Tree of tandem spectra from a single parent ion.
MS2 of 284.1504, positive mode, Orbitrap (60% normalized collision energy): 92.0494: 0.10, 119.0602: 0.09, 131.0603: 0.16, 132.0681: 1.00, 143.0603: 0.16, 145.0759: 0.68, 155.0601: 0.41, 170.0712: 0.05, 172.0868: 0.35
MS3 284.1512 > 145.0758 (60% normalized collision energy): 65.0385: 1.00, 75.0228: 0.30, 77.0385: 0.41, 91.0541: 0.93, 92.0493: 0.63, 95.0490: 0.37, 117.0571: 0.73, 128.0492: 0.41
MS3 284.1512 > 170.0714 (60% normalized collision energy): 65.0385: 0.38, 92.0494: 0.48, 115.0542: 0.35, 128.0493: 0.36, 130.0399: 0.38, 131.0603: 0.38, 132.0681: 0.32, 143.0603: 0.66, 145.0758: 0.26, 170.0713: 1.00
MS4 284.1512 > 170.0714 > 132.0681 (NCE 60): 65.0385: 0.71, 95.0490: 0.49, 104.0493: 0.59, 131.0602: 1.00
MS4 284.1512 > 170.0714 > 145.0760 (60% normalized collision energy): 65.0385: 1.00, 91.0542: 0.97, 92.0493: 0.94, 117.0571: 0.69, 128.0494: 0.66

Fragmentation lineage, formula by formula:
C15H18N5O+ -(C6H9N3O)-> C9H9N2+
C15H18N5O+ -(C5H10N2O)-> C10H8N3+ -(C2N)-> C8H8N2+
Question: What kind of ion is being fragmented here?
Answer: [M+H]+
Question: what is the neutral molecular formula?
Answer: C15H17N5O
Question: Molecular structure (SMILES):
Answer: CC(C)c1noc(CNc2ccccc2-n2cccn2)n1
